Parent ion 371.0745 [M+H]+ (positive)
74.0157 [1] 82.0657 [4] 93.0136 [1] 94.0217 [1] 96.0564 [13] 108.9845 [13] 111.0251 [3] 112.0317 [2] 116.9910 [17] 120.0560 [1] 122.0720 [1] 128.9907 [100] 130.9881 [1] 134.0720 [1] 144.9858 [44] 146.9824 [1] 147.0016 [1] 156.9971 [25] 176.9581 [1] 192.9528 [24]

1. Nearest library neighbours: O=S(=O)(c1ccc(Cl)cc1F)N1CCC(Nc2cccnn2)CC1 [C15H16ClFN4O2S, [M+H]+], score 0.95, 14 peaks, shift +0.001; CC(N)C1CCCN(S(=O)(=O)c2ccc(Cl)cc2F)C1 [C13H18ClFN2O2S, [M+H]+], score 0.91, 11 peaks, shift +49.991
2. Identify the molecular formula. C15H16ClFN4O2S
3. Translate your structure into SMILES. O=S(=O)(c1ccc(F)cc1Cl)N1CCC(Nc2cccnn2)CC1
4. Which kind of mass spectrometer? Bruker timsTOF Pro 2
5. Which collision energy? 60 eV
6. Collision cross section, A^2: 176.5
